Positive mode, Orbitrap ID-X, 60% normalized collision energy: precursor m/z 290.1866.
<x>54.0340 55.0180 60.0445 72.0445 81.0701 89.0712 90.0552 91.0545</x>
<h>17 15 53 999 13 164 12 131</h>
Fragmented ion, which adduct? [M+H]+
Identify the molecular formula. C16H23N3O2
Top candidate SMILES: NC(=O)CCNC(=O)NC1CCC(c2ccccc2)CC1
